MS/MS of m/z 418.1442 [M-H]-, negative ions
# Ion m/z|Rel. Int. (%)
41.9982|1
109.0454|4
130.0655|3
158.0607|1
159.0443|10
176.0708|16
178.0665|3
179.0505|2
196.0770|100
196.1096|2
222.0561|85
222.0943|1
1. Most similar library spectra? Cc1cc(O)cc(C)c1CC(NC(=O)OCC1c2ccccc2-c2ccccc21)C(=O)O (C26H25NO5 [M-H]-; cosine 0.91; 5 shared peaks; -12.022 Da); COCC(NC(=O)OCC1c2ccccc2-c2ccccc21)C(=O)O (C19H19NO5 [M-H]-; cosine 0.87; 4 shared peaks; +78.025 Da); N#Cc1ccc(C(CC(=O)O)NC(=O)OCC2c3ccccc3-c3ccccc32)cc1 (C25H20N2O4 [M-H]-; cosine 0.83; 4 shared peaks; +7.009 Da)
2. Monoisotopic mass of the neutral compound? 419.1533
3. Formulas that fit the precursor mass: C15H23ClF5N5O (+0.8 ppm), C19H23FN5O3P (-1.9 ppm), C25H22FNO4 (-4.3 ppm); 74 CHNOPSFCl formulas within 5 ppm
4. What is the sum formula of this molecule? C25H22FNO4
5. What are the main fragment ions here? 176.0708 C10H10NO2-, 159.0443 C10H7O2-, 130.0655 C9H8N-, 109.0454 C7H6F-
6. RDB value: 15
7. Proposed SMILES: CC(Cc1ccccc1F)(NC(=O)OCC1c2ccccc2-c2ccccc21)C(=O)O
8. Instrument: Orbitrap ID-X
9. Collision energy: NCE 20
